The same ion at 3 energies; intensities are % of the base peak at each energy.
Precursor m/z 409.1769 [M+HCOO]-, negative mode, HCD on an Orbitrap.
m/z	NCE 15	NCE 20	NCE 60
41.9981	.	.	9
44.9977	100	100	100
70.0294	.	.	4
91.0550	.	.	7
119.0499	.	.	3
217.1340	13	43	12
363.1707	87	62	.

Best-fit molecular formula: C22H24N2O3
Output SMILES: Cc1ccccc1C(=O)NC1CCN(C(=O)C2COc3ccccc32)CC1
